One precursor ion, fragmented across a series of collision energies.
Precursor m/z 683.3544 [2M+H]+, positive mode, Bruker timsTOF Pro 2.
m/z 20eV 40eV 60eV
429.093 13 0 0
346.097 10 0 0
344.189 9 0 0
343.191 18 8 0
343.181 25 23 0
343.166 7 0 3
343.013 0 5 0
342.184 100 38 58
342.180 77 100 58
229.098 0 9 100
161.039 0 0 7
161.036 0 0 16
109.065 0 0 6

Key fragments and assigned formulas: 342.180 C19H24N3O3+, 229.098 C13H13N2O2+, 161.036 C8H5N2O2+
Neutral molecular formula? C19H23N3O3
Q: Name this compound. 1-cyclopentyl-5-(3-cyclopropyl-3-hydroxyazetidine-1-carbonyl)-2,3-dihydro-1H-1,3-benzodiazol-2-one
2D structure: C1(O)(C2CC2)CN(C(=O)c2ccc3c(c2)[nH]c(=O)n3C2CCCC2)C1
